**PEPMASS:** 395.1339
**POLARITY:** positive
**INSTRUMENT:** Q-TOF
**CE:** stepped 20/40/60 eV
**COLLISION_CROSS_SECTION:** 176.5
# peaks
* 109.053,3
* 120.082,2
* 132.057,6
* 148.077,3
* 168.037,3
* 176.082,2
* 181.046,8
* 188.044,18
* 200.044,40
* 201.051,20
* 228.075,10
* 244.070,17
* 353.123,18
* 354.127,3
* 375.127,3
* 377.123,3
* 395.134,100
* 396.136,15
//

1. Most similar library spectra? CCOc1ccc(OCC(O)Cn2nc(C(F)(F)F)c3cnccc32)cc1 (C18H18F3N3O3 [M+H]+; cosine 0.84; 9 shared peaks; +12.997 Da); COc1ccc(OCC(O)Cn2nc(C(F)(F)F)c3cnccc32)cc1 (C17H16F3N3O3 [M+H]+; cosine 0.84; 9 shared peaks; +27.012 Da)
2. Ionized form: [M+H]+
3. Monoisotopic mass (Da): 394.1253
4. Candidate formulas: C13H28Cl2N2O7 (-1.9 ppm), C18H17F3N4O3 (+3.4 ppm), C23H17F3N2O (-6.8 ppm); 163 CHNOPSFCl formulas within 10 ppm
5. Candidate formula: C18H17F3N4O3
6. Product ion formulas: 353.123 C16H16F3N4O2+; 200.044 C8H5F3N3+; 188.044 C7H5F3N3+
7. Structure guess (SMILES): CC(=O)Nc1ccc(OCC(O)Cn2nc(C(F)(F)F)c3cnccc32)cc1
